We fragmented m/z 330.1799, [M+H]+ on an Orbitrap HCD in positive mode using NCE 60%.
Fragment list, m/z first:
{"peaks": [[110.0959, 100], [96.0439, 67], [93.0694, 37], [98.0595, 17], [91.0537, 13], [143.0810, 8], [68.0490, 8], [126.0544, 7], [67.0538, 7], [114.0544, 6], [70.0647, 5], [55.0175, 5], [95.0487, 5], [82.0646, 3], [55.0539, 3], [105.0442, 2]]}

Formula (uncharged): C18H23N3O3. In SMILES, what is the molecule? O=C1CCC(C(=O)N2C3CCC2CC(Oc2ccccn2)C3)CN1.
